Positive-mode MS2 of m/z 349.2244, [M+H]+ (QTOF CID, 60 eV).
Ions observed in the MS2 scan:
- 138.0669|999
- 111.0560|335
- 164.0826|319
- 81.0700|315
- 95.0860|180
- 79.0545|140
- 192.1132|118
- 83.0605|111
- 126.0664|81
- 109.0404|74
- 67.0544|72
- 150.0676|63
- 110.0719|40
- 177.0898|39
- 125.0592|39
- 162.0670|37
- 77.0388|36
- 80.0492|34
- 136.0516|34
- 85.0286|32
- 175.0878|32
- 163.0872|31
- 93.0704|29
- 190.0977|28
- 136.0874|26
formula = C18H28N4O3
precursor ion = C18H29N4O3+
fragments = 164.0826 C8H10N3O+, 138.0669 C6H8N3O+, 111.0560 C5H7N2O+, 95.0860 C7H11+, 81.0700 C6H9+
smiles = C(=O)(CCC1CCC(C)O1)NC1CCN(c2nccn(C)c2=O)CC1
